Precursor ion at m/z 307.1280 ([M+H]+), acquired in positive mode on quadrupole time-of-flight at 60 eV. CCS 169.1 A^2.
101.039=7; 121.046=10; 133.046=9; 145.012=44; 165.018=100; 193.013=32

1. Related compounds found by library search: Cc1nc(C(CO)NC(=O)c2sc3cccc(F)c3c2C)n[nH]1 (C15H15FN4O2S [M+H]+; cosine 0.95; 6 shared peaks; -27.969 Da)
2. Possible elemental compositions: C16H19FN2OS (+1.7 ppm), C7H20ClFN6O4 (-3.7 ppm), C16H16F2N2O2 (+8.9 ppm); 40 CHNOPSFCl formulas within 10 ppm
3. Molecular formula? C16H19FN2OS
4. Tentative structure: Cc1c(C(=O)N2CCC(N)CC2C)sc2cccc(F)c12
